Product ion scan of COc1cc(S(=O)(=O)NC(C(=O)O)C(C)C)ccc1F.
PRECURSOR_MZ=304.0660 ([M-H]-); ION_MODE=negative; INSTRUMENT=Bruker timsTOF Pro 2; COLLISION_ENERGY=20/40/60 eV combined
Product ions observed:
mz,intensity
189.001,100
304.066,67
125.038,53
110.017,52
204.013,47
89.003,7
90.010,6
CCS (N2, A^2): 160.6
